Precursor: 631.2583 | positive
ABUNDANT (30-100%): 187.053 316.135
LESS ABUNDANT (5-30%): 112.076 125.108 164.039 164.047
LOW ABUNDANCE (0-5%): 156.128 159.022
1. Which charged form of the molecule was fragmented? [2M+H]+
2. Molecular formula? C13H21N3O4S
3. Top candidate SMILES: C(=O)(O)C1CCN(S(=O)(=O)c2c(C)nn(CC)c2C)CC1
4. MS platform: Bruker timsTOF Pro 2
5. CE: 60 eV
6. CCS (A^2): 237.8
